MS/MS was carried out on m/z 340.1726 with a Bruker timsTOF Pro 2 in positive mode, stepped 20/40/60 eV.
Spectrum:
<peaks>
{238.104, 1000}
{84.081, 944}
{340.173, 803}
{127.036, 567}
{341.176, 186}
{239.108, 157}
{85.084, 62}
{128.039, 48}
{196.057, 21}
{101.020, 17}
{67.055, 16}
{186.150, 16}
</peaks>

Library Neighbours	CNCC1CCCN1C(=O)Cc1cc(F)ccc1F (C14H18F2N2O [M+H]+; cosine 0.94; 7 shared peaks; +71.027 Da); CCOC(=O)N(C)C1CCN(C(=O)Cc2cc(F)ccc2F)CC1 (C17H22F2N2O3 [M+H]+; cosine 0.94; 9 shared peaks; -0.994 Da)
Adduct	[M+H]+
Formula	C18H23F2NO3
Fragments	238.104 C13H14F2NO+; 127.036 C7H5F2+; 84.081 C5H10N+
Diagnostic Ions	84.081 = tetrahydropyridinium (piperidine type)
Name	2-(3,4-difluorophenyl)-1-{4-[(oxolan-3-yl)methoxy]piperidin-1-yl}ethan-1-one
Smiles	O=C(Cc1ccc(F)c(F)c1)N1CCC(OCC2CCOC2)CC1
